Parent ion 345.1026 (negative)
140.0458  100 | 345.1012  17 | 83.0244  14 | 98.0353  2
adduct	[M-H]-
formula	C16H18N4O3S
smiles	CC(=O)NC1=NN(C(C)=O)C2(S1)C(=O)N(C)c1c(C)cc(C)cc12
instrument	Orbitrap ID-X
collision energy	NCE 20%
